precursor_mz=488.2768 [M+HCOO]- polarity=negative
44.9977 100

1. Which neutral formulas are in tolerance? C25H37N3O4 (+0.4 ppm), C17H41N5O6S (+1.9 ppm), C18H34F5N7 (-2.2 ppm), C23H42FN3S2 (-4.1 ppm); 34 CHNOPSFCl formulas within 5 ppm
2. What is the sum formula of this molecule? C25H37N3O4
3. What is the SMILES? CCOc1cc2c(cc1CNC(=O)N1CCC(CC(=O)NC3CCCC3)CC1)OC(C)C2
4. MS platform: Orbitrap ID-X
5. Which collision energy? NCE 15%
